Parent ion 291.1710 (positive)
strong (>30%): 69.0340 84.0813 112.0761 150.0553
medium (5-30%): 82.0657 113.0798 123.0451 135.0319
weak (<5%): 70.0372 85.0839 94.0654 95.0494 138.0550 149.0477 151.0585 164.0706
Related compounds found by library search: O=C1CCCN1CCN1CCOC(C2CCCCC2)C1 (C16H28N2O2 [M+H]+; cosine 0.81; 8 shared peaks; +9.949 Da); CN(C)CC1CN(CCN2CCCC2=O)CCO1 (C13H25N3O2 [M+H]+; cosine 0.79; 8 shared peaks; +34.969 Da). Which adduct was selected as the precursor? [M+H]+. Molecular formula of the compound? C16H22N2O3. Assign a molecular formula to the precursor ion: C16H23N2O3+. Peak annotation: 150.0553 C8H8NO2+, 112.0761 C6H10NO+, 69.0340 C4H5O+. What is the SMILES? C1C(C)Oc2ccc(OC)cc2N1CCN1CCCC1=O. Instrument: Bruker timsTOF Pro 2. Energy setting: 60 eV. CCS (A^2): 167.3.
